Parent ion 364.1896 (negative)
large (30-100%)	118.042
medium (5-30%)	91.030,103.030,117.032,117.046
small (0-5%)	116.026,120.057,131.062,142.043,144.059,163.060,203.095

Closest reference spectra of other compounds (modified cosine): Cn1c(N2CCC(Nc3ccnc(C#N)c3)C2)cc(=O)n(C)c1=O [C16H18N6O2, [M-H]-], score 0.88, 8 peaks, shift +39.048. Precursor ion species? [M-H]-. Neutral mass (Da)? 365.1964. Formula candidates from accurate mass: C19H23N7O (+1.3 ppm), C11H27N9O3S (+3.1 ppm), C9H26F3N9OS (+9.8 ppm); 43 CHNOPSFCl formulas within 10 ppm. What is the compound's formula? C19H23N7O. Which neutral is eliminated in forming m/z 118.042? C13H18N4O. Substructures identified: amide, nitrile, pyridine, pyrrolidine, pyrimidine. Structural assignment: Cc1nc(C(=O)N(C)C)nc(N2CCC(Nc3ccnc(C#N)c3)C2)c1C. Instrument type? Bruker timsTOF Pro 2. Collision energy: 60 eV. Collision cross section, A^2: 200.0.
